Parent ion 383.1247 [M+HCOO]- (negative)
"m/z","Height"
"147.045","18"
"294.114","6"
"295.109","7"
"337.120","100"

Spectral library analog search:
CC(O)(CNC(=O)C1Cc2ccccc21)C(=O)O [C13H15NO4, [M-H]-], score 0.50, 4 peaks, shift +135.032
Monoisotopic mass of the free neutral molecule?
338.1267
What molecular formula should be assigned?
C19H18N2O4
What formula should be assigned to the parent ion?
C20H19N2O6-
Anyone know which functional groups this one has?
lactone; amide; benzene ring
Enter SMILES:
CCC(=O)Nc1ccc(NC(=O)CC2OC(=O)c3ccccc32)cc1
Instrument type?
Orbitrap ID-X
Collision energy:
merged NCE 15/20/60
